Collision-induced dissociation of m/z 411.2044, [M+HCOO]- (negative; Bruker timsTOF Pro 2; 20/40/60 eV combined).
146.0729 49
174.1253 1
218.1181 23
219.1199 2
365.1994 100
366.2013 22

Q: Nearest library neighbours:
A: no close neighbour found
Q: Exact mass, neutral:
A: 366.2056
Q: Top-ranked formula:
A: C21H26N4O2
Q: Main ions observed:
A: 365.1994 C21H25N4O2-; 218.1181 C13H16NO2-; 146.0729 C8H8N3-
Q: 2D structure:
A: Cc1cn2cc(NC(=O)CNC(=O)C34CC5CC(CC(C5)C3)C4)ccc2n1
Q: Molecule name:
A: 2-[(adamantan-1-yl)formamido]-N-{2-methylimidazo[1,2-a]pyridin-6-yl}acetamide
